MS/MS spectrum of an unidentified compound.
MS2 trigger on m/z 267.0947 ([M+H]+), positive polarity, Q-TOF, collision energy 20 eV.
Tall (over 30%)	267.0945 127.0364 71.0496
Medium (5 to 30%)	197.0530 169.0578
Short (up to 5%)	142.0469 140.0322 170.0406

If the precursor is [M+H]+, then M = 267.0947 - 1.0073 = 266.0874 Da.
Of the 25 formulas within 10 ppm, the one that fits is C13H12F2N2O2 (+2.8 ppm, RDBE 8).
Top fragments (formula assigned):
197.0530 C9H7F2N2O+, loss of C4H6O
169.0578 C8H7F2N2+, loss of C5H6O2
127.0364 C7H5F2+, loss of C6H8N2O2
71.0496 C4H7O+, loss of C9H6F2N2O
Cleaved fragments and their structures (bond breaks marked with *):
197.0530 *c1nc(Cc2c(F)cccc2F)no1
127.0364 *Cc1c(F)cccc1F
71.0496 *C1CCCO1
Conclusion: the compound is Fc1cccc(F)c1Cc1noc(C2CCCO2)n1, formula C13H12F2N2O2.
